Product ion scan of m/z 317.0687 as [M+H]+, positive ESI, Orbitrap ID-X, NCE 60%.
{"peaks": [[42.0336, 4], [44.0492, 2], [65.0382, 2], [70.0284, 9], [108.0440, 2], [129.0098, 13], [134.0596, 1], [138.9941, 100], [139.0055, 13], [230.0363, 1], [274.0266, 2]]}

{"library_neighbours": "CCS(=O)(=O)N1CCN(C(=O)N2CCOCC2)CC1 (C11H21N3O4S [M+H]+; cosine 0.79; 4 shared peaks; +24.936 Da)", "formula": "C16H13ClN2O3", "smiles": "O=C(Nc1ccc2c(c1)C(=O)NCCO2)c1cccc(Cl)c1"}
